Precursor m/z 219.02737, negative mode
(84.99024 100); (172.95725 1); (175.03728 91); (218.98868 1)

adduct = [M-H]-
formula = C9H7F3O3
smiles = O=C(O)Cc1cccc(OC(F)(F)F)c1
instrument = Orbitrap ID-X
collision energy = NCE 15
